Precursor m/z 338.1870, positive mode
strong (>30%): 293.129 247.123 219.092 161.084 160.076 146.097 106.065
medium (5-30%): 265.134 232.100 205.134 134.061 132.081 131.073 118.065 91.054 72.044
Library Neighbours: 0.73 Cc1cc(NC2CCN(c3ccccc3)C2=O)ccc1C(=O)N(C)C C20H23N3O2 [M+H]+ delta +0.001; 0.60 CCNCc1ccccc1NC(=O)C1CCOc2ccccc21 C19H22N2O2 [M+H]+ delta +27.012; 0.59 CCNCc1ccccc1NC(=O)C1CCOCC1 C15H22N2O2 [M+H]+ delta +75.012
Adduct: [M+H]+
Formula: C20H23N3O2
Fragments: 293.129 C18H17N2O2+, 247.123 C17H15N2+, 219.092 C15H11N2+, 161.084 C10H11NO+, 160.076 C10H10NO+, 146.097 C10H12N+, 134.061 C8H8NO+, 106.065 C7H8N+
Neutral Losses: C2H7N (dimethylamine or ethylamine) to 293.129
Smiles: Cc1ccc(C(=O)N(C)C)cc1NC1CCN(c2ccccc2)C1=O
Instrument: Bruker timsTOF Pro 2
Collision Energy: 40 eV
Ccs: 181.9
